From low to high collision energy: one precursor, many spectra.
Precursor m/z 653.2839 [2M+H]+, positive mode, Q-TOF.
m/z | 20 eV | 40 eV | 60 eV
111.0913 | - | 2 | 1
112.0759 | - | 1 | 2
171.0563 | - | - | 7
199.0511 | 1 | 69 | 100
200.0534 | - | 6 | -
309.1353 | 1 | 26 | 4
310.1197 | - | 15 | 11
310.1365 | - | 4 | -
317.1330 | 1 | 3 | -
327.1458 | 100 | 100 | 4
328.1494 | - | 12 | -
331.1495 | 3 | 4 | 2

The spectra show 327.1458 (C17H19N4O3+) as the strongest signal at low energy, with 199.0511 (C11H7N2O2+) taking its place at high energy.
Q: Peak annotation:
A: 327.1458 C17H19N4O3+; 310.1197 C17H16N3O3+; 309.1353 C17H17N4O2+; 199.0511 C11H7N2O2+
Q: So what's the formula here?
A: C17H18N4O3
Q: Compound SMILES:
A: O=C1CCC(NC(=O)c2cccc(Oc3cnccn3)c2)C(C)N1
